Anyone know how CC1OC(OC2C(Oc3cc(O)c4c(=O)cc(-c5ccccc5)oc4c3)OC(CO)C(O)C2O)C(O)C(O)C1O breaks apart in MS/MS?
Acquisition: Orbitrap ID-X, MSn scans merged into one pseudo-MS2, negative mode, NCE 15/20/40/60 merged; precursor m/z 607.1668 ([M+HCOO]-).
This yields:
Small, up to 5% at m/z 209.060 [C14H9O2-], 143.050, 65.003 [C4HO-], 119.050 [C8H7O-], 107.014 [C6H3O2-], 145.029 [C9H5O2-].
Medium, 5 to 30% at m/z 63.024 [C5H3-], 561.162 [C27H29O13-].
Large, over 30% at m/z 253.049 [C15H9O4-].
